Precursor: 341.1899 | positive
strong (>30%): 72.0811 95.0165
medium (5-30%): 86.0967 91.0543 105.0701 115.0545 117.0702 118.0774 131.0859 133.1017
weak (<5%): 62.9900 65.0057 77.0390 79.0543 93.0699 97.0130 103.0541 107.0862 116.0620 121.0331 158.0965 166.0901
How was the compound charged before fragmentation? [M+H]+
MONOISOTOPIC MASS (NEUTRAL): 340.1821
Which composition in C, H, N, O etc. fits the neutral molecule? C17H28N2O3S
Major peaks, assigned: 95.0165 C2H7O2S+; 86.0967 C5H12N+; 72.0811 C4H10N+
Marker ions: 91.0543 = benzyl/tropylium
Which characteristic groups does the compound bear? sulfone, urea, benzene ring
Give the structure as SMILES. CCN(C(=O)NCCc1ccc(C)cc1C)C(C)CS(C)(=O)=O
Proposed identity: 1-[2-(2,4-dimethylphenyl)ethyl]-3-ethyl-3-(1-methanesulfonylpropan-2-yl)urea
Which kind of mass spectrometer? Bruker timsTOF Pro 2
CE: 60 eV
CCS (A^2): 177.0
